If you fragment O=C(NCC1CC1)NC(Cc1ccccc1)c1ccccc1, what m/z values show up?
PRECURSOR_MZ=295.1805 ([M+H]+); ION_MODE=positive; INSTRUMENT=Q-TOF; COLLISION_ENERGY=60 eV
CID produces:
77.039 573
102.047 51
103.055 914
115.054 62
141.070 94
152.062 58
153.071 58
165.071 999
178.078 236
179.085 130
Collision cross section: 170.9
